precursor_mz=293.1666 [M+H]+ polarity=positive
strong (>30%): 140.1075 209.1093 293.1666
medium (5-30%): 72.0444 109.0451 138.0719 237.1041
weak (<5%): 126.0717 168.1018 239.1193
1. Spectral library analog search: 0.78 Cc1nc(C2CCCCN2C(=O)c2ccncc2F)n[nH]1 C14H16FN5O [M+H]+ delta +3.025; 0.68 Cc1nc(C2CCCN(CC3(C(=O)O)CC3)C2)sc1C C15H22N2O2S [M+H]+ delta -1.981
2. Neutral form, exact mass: 292.1587
3. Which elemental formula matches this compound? C16H21FN2O2
4. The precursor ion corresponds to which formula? C16H22FN2O2+
5. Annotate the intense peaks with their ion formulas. 237.1041 C12H14FN2O2+; 209.1093 C11H14FN2O+; 140.1075 C8H14NO+; 138.0719 C8H9FN+; 109.0451 C7H6F+; 72.0444 C3H6NO+
6. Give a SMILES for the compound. O=C(CN1CCOC(C2CC2)C1)NCc1ccccc1F
7. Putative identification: 2-(2-cyclopropylmorpholin-4-yl)-N-[(2-fluorophenyl)methyl]acetamide
8. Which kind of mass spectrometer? Bruker timsTOF Pro 2
9. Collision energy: 20 eV
10. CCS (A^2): 172.9
